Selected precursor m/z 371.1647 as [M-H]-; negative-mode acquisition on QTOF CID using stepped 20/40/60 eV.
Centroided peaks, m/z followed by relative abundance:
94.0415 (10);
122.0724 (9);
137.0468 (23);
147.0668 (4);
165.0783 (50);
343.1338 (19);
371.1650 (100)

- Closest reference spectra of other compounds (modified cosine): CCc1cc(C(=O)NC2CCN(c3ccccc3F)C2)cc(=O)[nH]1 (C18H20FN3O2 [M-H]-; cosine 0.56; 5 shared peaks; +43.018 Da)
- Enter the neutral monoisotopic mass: 372.1717
- Candidate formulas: C20H25ClN4O (+0.8 ppm), C17H31ClF2O2S (+4.9 ppm), C13H30ClN4O4P (+7.1 ppm), C17H29ClN4OS (-8.3 ppm); 77 CHNOPSFCl formulas within 10 ppm
- Neutral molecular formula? C20H25ClN4O
- Fragmentation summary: 343.1338 C18H20ClN4O-; 165.0783 C7H9N4O-; 137.0468 C5H5N4O-
- Inferred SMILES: O=C(NC1CCCCCC1c1ccc(Cl)cc1)c1cnn2c1NCCC2
